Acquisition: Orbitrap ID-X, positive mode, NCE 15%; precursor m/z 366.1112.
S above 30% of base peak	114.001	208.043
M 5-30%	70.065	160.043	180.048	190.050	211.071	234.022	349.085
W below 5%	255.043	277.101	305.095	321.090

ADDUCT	[M+H]+
FORMULA	C16H19N3O5S
NP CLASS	Amino acids and Peptides / β-lactams / Penicillins
SMILES	Oc1ccc(C(N)C(=O)NC2C(=O)N3C2SC(C)(C)C3C(=O)O)cc1
NAME	amoxicillin
REPORTED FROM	Podophyllum peltatum, Arundo donax
